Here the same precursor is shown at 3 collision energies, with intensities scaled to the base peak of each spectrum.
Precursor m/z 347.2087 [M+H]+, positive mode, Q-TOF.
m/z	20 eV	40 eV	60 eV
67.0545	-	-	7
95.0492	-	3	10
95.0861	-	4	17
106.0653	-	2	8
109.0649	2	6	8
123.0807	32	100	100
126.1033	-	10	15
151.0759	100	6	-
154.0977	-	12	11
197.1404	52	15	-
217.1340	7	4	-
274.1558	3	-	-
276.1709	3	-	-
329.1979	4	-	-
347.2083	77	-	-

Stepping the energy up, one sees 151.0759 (C9H11O2+) lose its lead to 123.0807 (C8H11O+).
1. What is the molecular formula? C18H26N4O3
2. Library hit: 2-(2,5-dimethylfuran-3-yl)-1-[2-(3-propyl-1H-1,2,4-triazol-5-yl)morpholin-4-yl]propan-1-one
3. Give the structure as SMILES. CCCc1n[nH]c(C2CN(C(=O)C(C)c3cc(C)oc3C)CCO2)n1
